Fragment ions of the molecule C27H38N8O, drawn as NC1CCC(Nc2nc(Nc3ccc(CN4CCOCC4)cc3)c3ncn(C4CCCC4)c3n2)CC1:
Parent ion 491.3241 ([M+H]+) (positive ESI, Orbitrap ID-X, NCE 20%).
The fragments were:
112.1115 6
119.0854 3
404.2562 100 C23H30N7+
491.3240 8 C27H39N8O+
